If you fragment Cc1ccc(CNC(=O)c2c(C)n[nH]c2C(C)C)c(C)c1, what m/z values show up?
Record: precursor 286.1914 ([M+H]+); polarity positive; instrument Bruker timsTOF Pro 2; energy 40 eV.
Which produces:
Major (above 30% of base peak) | 119.086
Moderate (5-30%) | 83.061 91.055 109.040 117.070 151.087
Minor (below 5%) | 103.055 104.062 123.092 125.108 168.114
CCS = 176.3
